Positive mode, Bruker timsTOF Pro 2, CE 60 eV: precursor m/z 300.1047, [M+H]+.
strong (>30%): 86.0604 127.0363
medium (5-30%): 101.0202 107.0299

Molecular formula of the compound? C14H15F2NO4. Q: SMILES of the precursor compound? O=C(O)CC1COCCN1C(=O)Cc1cccc(F)c1F.
